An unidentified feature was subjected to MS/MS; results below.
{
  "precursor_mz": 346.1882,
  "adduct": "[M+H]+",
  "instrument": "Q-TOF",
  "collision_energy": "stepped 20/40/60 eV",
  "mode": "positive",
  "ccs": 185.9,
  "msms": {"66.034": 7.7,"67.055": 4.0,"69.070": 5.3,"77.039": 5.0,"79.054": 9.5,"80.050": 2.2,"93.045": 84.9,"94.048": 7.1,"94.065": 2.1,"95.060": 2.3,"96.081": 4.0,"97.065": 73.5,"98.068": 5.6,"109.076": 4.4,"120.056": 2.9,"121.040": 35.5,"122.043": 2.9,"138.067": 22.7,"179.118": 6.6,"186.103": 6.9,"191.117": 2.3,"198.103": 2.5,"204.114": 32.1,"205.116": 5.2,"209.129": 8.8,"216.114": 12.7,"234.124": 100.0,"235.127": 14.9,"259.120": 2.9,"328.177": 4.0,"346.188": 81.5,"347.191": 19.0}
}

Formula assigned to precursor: C17H24N5O3+. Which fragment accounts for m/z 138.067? C6H8N3O+. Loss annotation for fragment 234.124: C5H8N2O. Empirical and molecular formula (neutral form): C17H23N5O3. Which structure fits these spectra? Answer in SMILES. Cc1cnc(C(=O)NC(c2nc(C(C)C)no2)C2CCOCC2)cn1.
